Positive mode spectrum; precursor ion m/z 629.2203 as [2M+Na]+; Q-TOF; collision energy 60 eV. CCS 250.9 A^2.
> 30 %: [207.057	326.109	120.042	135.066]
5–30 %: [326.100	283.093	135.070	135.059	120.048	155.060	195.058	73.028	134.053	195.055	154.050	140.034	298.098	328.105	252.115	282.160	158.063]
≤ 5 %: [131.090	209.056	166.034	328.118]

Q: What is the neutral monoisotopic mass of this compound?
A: 303.1154
Q: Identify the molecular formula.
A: C14H17N5OS
Q: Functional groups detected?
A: amide; thioether; benzene ring
Q: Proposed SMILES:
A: C=CCNC(=O)C(C)SCc1nnnn1-c1ccccc1
